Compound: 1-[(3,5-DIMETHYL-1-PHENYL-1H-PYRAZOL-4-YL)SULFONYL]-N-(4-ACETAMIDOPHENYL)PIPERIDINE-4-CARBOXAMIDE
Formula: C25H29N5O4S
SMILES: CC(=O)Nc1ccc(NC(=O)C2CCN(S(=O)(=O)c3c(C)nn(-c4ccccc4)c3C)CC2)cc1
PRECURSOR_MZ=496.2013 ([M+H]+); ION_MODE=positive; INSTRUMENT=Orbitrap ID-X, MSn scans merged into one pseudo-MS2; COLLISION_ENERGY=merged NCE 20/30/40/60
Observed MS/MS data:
strong (>30%): 77.038 [C6H5+] 95.049 [C6H7O+] 106.065 [C7H8N+] 118.065 [C8H8N+] 173.107 [C11H13N2+] 201.102 [C12H13N2O+] 235.054 [C11H11N2O2S+] 318.127 [C16H20N3O2S+] 346.122 [C17H20N3O3S+] 496.200 [C25H30N5O4S+]
medium (5-30%): 51.023 [C4H3+] 82.065 [C5H8N+] 105.045 [C6H5N2+] 117.057 [C8H7N+] 159.092 [C10H11N2+] 171.092 [C11H11N2+]
